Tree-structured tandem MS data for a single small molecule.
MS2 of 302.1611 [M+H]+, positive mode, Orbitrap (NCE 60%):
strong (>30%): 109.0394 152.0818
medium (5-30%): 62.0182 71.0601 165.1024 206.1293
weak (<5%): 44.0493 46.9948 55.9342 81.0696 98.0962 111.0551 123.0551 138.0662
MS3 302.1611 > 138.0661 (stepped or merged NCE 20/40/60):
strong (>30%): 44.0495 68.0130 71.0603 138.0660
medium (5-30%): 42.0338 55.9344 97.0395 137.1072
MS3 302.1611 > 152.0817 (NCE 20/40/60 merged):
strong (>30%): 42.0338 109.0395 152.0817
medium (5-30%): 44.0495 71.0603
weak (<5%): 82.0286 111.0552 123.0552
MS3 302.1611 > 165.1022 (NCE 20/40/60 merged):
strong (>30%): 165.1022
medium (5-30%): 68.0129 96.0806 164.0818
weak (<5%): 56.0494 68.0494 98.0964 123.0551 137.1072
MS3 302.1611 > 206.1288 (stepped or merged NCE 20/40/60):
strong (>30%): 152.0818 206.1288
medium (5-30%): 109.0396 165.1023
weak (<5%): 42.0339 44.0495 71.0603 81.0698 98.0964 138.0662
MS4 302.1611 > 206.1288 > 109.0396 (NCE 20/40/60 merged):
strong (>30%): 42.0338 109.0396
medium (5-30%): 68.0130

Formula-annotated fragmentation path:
C15H20N5O2+ -(C9H12N2O)-> C6H8N3O+
C15H20N5O2+ -(C8H10N2O)-> C7H10N3O+
C15H20N5O2+ -(C6H7N3O)-> C9H13N2O+
C15H20N5O2+ -(C4H4N2O)-> C11H16N3O+ -(C6H11N)-> C5H5N2O+
{"formula": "C15H19N5O2", "smiles": "Cn1cnc(N2CCCC(COc3ncccn3)C2)cc1=O"}
